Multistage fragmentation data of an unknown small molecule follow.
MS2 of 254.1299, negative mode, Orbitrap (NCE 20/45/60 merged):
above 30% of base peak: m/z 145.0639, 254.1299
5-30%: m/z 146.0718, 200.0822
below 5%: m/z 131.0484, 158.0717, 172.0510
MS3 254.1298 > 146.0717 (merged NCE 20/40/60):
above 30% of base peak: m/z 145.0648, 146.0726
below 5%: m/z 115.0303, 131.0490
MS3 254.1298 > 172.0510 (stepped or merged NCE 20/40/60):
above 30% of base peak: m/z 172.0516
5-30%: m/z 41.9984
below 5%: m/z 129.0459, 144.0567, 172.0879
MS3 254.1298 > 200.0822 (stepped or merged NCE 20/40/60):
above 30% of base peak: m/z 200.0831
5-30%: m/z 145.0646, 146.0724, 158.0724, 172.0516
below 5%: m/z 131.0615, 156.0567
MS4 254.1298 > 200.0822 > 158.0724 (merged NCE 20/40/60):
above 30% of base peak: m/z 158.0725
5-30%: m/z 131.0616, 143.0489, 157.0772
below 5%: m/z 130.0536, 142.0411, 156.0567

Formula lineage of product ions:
C15H16N3O- -(C7H8O)-> C8H8N3-
C15H16N3O- -(C6H10)-> C9H6N3O-
C15H16N3O- -(C4H6)-> C11H10N3O- -(C2H2O)-> C9H8N3-
1. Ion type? [M-H]-
2. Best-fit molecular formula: C15H17N3O
3. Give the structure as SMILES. Cc1nc2ccc(NC(=O)C3CC4CC4C3)cc2[nH]1
